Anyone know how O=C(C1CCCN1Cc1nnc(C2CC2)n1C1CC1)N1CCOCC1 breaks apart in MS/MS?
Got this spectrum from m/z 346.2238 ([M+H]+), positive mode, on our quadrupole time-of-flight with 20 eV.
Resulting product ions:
# mz,RA (%)
100.076,4
162.103,4
197.129,16
231.161,100
259.156,13
346.225,17
